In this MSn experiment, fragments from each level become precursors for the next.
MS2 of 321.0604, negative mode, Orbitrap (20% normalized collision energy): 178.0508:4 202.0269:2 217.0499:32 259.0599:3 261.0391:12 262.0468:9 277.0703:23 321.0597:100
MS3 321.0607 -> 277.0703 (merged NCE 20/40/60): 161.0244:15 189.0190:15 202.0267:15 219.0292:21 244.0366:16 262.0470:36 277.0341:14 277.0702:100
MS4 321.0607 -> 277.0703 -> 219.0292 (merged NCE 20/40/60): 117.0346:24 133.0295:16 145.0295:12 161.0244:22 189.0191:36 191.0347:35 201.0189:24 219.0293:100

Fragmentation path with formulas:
C15H13O8- -(CO2)-> C14H13O6- -(C3H6O)-> C11H7O5-
Q: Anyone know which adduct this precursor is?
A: [M-H]-
Q: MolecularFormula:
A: C15H14O8
Q: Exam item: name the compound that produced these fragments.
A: methyl 3,7,8-trihydroxy-3-methyl-10-oxo-1,4-dihydropyrano[4,3-b]chromene-9-carboxylate
Q: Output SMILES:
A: O=C(OC)c1c(O)c(O)cc2oc3c(c(=O)c12)COC(C)(O)C3
